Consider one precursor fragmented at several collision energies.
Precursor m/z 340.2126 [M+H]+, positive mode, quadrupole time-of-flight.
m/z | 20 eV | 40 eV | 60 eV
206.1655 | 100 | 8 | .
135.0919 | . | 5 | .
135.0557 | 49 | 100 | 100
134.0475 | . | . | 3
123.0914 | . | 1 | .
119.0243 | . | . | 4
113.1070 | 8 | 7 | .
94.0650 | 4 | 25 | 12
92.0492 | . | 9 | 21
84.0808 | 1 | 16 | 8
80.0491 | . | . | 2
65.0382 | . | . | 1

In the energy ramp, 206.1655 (C12H20N3+) starts as the base peak and 135.0557 (C7H7N2O+) ends as it.
Fragments	206.1655 C12H20N3+; 135.0557 C7H7N2O+; 94.0650 C6H8N+; 92.0492 C6H6N+; 84.0808 C5H10N+
Formula	C19H25N5O
Smiles	Cc1cc(NC(=O)N2CCC(CN(C)Cc3cccnc3)C2)ccn1
